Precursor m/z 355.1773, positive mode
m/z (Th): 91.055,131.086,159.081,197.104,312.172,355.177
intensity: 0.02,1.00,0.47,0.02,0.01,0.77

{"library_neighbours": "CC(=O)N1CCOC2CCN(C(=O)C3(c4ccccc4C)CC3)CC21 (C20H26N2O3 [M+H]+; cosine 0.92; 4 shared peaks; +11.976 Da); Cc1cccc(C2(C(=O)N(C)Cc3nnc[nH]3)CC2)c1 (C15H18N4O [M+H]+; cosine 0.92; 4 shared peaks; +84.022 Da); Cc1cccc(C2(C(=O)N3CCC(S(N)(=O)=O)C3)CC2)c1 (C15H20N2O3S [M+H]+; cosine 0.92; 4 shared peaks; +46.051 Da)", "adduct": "[M+H]+", "neutral_mass": "354.1692", "formula": "C19H22N4O3", "groups": "amide; benzene ring; pyrrolidine", "smiles": "Cc1ccccc1C1(C(=O)N2CC3COCC3(c3nnc(N)o3)C2)CC1", "instrument": "Bruker timsTOF Pro 2", "collision_energy": "20 eV", "ccs": "182.0"}
